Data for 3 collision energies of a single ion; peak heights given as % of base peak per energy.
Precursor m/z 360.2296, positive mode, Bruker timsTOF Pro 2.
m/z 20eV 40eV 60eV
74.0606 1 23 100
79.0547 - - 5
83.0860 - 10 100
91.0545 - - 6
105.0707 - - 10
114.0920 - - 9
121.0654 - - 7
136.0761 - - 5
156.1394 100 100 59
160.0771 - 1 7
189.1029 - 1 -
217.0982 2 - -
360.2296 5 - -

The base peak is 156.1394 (C9H18NO+) when the collision energy is low and 74.0606 (C3H8NO+) when it is high.
{"adduct": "[M+H]+", "fragments": "156.1394 C9H18NO+; 105.0707 C8H9+; 83.0860 C6H11+; 74.0606 C3H8NO+", "formula": "C20H29N3O3", "smiles": "Cc1cc(C)cc(OCc2noc(CN(CCO)C3CCCCC3)n2)c1", "name": "2-[cyclohexyl({3-[(3,5-dimethylphenoxy)methyl]-1,2,4-oxadiazol-5-yl}methyl)amino]ethan-1-ol"}
